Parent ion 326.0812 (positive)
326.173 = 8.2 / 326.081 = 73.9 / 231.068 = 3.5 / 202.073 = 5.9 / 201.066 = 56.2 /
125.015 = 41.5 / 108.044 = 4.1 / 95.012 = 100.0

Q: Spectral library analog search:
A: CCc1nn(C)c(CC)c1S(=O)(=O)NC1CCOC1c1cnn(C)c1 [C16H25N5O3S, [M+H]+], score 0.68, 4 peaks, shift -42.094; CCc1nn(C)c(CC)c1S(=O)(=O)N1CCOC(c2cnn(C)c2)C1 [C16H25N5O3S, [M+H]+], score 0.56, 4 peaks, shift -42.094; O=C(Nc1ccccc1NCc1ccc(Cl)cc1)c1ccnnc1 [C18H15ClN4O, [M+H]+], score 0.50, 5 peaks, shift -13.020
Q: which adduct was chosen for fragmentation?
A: [M]+
Q: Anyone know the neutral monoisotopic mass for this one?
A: 326.0822
Q: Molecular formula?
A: C18H15ClN2O2
Q: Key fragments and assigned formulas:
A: 231.068 C13H12ClN2+, 202.073 C11H10N2O2+, 201.066 C11H9N2O2+, 125.015 C7H6Cl+, 95.012 C5H3O2+
Q: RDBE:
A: 12
Q: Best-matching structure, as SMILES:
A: O=C(Nc1ccc(NCc2ccc(Cl)cc2)cc1)c1ccco1
Q: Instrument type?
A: Orbitrap ID-X
Q: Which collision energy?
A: merged NCE 20/30/60
